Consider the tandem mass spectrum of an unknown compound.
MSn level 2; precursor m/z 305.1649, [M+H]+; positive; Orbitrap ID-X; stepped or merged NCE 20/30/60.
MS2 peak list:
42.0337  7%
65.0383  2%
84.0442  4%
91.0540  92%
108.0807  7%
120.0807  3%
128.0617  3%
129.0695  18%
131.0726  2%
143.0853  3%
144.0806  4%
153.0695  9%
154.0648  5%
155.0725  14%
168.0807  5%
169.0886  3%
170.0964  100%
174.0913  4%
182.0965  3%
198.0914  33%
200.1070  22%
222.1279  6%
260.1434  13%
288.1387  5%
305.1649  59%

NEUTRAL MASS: 304.1576
PRECURSOR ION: C20H21N2O+
FRAGMENTS: 200.1070 C13H14NO+; 198.0914 C13H12NO+; 170.0964 C12H12N+; 129.0695 C10H9+; 91.0540 C7H7+
DIAGNOSTIC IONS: 91.0540 = benzyl/tropylium
FORMULA: C20H20N2O
RDBE: 12
GROUPS: lactam; benzene ring; indole
SMILES: Cc1[nH]c2ccccc2c1C1CCC(=O)N1Cc1ccccc1
